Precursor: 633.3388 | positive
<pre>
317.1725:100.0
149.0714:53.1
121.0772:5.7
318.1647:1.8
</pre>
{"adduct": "[2M+H]+", "formula": "C15H20N6O2", "fragments": "317.1725 C15H21N6O2+, 149.0714 C8H9N2O+, 121.0772 C7H9N2+", "rdbe": "9", "groups": "amide; piperidine; pyrazole", "smiles": "Cn1cc(C(=O)N2CCCC(c3nc(=O)[nH][nH]3)C2)c(C2CC2)n1", "instrument": "Bruker timsTOF Pro 2", "collision_energy": "stepped 20/40/60 eV", "ccs": "233.9"}
